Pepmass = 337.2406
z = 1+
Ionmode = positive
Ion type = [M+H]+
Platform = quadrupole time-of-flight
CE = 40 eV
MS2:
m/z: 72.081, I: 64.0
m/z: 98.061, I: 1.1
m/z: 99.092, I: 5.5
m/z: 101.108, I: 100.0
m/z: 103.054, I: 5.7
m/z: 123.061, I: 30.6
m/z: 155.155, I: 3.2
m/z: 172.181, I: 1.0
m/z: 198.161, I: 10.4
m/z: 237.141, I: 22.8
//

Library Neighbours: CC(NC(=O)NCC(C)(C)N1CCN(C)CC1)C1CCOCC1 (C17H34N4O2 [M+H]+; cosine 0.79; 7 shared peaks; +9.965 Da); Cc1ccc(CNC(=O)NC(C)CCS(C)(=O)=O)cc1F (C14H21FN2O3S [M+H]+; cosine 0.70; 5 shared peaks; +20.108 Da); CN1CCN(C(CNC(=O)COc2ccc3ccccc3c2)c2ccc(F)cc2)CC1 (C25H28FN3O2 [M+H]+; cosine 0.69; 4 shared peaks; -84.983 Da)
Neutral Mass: 336.2325
Formula: C18H29FN4O
Rdbe: 6
Smiles: c1cc(CCNC(=O)NCC(C)(C)N2CCN(C)CC2)ccc1F
Name: 1-[2-(4-fluorophenyl)ethyl]-3-[2-methyl-2-(4-methylpiperazin-1-yl)propyl]urea
